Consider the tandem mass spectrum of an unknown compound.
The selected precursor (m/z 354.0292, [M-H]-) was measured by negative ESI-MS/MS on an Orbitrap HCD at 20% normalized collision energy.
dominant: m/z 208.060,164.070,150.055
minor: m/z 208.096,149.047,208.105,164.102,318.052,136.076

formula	C16H15Cl2NO4
name	4-(2,3-Dichlorophenyl)-5-(methoxycarbonyl)-2,6-dimethyl-1,4-dihydropyridine-3-carboxylic acid
smiles	COC(=O)C1=C(C)NC(C)=C(C(=O)O)C1c1cccc(Cl)c1Cl
